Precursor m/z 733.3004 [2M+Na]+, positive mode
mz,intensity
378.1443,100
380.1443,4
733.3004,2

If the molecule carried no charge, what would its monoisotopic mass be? 355.1550. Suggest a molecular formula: C18H26ClNO4. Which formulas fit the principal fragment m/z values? 378.1443 C18H26ClNNaO4+. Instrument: Bruker timsTOF Pro 2. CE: 20 eV. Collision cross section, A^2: 266.9.
